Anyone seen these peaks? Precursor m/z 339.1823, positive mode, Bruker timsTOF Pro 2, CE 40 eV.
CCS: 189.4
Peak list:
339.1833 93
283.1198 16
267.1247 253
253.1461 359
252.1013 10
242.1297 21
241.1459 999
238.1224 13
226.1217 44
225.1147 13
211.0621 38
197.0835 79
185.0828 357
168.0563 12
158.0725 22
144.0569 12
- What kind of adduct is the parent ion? [M+H]+
- Molecular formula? C19H22N4O2
- Precursor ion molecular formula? C19H23N4O2+
- What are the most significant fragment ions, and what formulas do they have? 253.1461 C15H17N4+; 241.1459 C14H17N4+; 185.0828 C10H9N4+
- In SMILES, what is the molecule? CC(C)(C)c1cc(NC(=O)C2CCOC2)n(-c2ccc(C#N)cc2)n1
